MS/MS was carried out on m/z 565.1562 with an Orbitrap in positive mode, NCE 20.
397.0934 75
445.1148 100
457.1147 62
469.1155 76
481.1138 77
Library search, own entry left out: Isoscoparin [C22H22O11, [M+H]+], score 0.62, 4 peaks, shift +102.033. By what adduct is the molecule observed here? [M+H]+. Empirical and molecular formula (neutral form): C26H28O14. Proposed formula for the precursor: C26H29O14+. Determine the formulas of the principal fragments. 481.1138 C25H21O10+, 469.1155 C24H21O10+, 457.1147 C23H21O10+, 445.1148 C22H21O10+, 397.0934 C21H17O8+. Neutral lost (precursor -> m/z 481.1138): CH8O4. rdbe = 13. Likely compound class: Flavonoid glycosides. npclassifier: Shikimates and Phenylpropanoids / Flavonoids / Flavones. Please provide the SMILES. O=c1cc(-c2ccc(O)cc2)oc2c(C3OCC(O)C(O)C3O)c(O)c(C3OC(CO)C(O)C(O)C3O)c(O)c12. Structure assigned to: Schaftoside.
